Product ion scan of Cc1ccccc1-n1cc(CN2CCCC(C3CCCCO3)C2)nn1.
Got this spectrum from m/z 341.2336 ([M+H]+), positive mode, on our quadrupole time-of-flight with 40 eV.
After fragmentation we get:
> 30 % | 144.082 / 182.155
5–30 % | 85.065 / 98.097 / 115.055 / 122.097 / 131.074 / 142.066 / 143.073 / 146.097 / 170.155 / 313.227
Collision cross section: 186.0
